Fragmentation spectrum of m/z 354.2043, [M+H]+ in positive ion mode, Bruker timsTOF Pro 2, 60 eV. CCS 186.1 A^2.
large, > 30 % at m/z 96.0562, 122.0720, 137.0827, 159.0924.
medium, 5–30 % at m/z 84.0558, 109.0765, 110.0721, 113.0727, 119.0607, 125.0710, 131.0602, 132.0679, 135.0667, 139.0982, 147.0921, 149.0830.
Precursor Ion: C18H24N7O+
Formula: C18H23N7O
Rdbe: 11
Groups: amide, tertiary amine, benzene ring, imidazole
Smiles: CNC(=O)C1Cn2c(C)nnc2CN1CCc1nc2ccccc2n1C
